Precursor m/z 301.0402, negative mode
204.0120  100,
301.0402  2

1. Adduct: [M-H]-
2. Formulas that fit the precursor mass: C13H10N4O3S (+0.4 ppm), C7H16Cl2N6OS (-2.8 ppm), C9H14F3N2O2PS (+3.0 ppm), C14H11N2O4P (+6.1 ppm), C19H11O2P (-7.2 ppm); 66 CHNOPSFCl formulas within 10 ppm
3. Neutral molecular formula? C13H10N4O3S
4. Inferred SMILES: O=c1nc(CN2c3cccc4cccc(c34)S2(=O)=O)[nH][nH]1
5. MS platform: Bruker timsTOF Pro 2
6. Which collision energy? 20 eV
7. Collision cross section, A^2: 168.8
